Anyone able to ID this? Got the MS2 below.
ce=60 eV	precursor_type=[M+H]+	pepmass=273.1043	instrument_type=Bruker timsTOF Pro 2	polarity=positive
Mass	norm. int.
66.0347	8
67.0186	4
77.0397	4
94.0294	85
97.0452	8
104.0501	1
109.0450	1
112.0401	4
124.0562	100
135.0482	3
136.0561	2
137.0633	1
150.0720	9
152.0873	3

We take [M+H]+, so the intact neutral weighs 273.1043 - 1.0073 = 272.0970 Da.
Even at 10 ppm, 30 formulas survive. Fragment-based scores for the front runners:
C12H14F2N2O3 -0.8 ppm, 100%
C15H13FN2O2 +3.4 ppm, 100%
C12H17FN2O2S -9.0 ppm, 100%
No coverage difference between C15H13FN2O2 and C12H14F2N2O3 was observed; formula = C15H13FN2O2 (+3.4 ppm, RDBE 10).
Product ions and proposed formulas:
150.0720 C9H9FN+, loss of C6H5NO2
135.0482 C8H6FN+, loss of C7H8NO2
124.0562 C7H7FN+, loss of C8H7NO2
97.0452 C6H6F+, loss of C9H8N2O2
ID: O=C(c1ncccc1O)N1CCCc2cc(F)ccc21  FORMULA: C15H13FN2O2
